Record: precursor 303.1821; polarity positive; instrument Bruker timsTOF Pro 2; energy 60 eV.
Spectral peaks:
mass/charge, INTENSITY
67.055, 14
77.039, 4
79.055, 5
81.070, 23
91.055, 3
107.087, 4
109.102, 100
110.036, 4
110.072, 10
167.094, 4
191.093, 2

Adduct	[M+H]+
Formula	C16H22N4O2
Smiles	CN1CCn2nc(NC(=O)C3(C)CC4CCC3C4)cc2C1=O
